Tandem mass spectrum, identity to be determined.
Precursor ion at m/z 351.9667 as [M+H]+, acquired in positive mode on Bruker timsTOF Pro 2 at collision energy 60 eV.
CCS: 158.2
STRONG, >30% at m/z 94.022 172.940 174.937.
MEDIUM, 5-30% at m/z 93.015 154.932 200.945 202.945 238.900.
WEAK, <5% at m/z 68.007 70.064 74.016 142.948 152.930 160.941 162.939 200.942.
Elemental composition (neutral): C11H11BrFNO4S. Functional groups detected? carboxylic acid, sulfonamide, benzene ring, pyrrolidine, aryl fluoride, aryl bromide. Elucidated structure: O=S(=O)(c1cccc(Br)c1F)N1CCCC1C(=O)O.
